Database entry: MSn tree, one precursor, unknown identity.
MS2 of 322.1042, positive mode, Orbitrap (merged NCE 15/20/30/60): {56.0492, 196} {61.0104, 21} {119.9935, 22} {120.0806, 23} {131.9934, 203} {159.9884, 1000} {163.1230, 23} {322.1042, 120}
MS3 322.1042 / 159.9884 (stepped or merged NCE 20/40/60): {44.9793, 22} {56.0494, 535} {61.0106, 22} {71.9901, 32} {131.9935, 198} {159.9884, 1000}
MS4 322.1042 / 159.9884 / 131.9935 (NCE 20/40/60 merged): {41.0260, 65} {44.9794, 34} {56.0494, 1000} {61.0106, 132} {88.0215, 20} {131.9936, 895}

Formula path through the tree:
C15H20N3OS2+, minus C10H14N2 gives C5H6NOS2+, minus CO gives C4H6NS2+
1. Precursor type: [M+H]+
2. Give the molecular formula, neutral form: C15H19N3OS2
3. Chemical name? 2-(4,5-dihydro-1,3-thiazol-2-ylsulfanyl)-1-(4-phenylpiperazin-1-yl)ethanone
4. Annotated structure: O=C(CSC1=NCCS1)N1CCN(c2ccccc2)CC1
